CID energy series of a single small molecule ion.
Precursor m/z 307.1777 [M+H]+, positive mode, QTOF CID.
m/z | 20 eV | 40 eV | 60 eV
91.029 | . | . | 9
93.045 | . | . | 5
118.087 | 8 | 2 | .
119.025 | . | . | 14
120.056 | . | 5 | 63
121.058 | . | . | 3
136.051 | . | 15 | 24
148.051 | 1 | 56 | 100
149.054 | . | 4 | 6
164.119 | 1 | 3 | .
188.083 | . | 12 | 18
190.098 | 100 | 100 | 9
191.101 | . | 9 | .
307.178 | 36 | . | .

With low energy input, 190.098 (C10H12N3O+) is the prominent product ion; with high energy input, 148.051 (C7H6N3O+) is.
Annotate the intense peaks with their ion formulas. 190.098 C10H12N3O+, 188.083 C10H10N3O+, 148.051 C7H6N3O+, 136.051 C6H6N3O+, 120.056 C6H6N3+, 119.025 C6H3N2O+. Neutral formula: C15H22N4O3. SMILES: O=C(Nc1cccnc1N1CCCC1)N1CC(O)CC1CO. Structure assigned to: 4-hydroxy-2-(hydroxymethyl)-N-[2-(pyrrolidin-1-yl)pyridin-3-yl]pyrrolidine-1-carboxamide.
